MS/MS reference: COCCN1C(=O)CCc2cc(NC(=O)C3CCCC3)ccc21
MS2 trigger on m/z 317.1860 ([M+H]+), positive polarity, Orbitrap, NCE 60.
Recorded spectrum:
mass	Abund
41.0387	37
69.0698	1000
127.0502	47
132.0682	54
133.0760	40
134.0839	27
135.0917	31
144.0809	54
146.0839	28
147.0917	157
161.0711	25
161.1073	176
162.0915	37
189.1023	439
257.1650	56
285.1602	311
